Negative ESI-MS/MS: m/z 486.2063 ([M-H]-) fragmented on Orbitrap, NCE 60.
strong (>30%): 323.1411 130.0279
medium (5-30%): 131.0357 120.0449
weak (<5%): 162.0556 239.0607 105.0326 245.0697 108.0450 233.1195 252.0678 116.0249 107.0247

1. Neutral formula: C26H26FN7O2
2. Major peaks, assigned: 323.1411 C17H16FN6-; 131.0357 C6H3N4-; 120.0449 C7H6NO-
3. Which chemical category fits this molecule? Diazinanes / Piperazines
4. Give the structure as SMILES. C=CC(=O)Nc1cccc(Oc2nc(Nc3ccc(N4CCN(C)CC4)c(F)c3)nc3[nH]ccc23)c1
5. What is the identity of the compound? Avitinib
